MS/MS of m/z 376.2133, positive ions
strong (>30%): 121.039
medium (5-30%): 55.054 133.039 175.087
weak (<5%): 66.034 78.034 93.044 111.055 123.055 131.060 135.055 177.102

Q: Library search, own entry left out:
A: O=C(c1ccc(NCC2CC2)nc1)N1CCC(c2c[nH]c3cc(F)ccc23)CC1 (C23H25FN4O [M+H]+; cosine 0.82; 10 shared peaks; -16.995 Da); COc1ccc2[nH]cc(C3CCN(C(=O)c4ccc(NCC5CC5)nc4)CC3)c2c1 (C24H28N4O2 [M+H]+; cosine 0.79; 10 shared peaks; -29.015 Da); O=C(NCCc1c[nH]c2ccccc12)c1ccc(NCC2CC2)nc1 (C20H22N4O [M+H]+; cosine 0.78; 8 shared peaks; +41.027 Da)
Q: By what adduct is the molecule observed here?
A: [M+H]+
Q: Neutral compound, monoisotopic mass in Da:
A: 375.2059
Q: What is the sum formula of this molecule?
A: C22H25N5O
Q: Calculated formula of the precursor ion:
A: C22H26N5O+
Q: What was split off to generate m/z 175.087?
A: C12H15N3
Q: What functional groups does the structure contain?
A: amide, pyridine, piperidine
Q: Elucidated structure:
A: O=C(c1ccc(NCC2CC2)nc1)N1CCC(c2c[nH]c3ncccc23)CC1
Q: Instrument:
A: Orbitrap ID-X
Q: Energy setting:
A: NCE 60
